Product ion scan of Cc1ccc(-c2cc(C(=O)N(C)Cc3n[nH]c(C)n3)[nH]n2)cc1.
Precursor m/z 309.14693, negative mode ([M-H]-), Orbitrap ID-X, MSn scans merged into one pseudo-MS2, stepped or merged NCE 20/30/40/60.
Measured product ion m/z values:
strong (>30%): 40.01913 157.07710 214.09820
medium (5-30%): 65.01449 116.05060 309.14648
weak (<5%): 129.07110
